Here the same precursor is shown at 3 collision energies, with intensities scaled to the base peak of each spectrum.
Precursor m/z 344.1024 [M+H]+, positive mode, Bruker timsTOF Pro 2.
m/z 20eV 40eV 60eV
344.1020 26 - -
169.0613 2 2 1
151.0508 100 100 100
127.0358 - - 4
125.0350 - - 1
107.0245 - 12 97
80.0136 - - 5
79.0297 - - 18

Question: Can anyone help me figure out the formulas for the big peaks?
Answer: 151.0508 C7H7N2O2+; 107.0245 C5H3N2O+
Question: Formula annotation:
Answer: C15H13F4N3O2
Question: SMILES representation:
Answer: O=C(NC(c1cc(F)ccc1F)C(F)F)c1cn2c(n1)COCC2
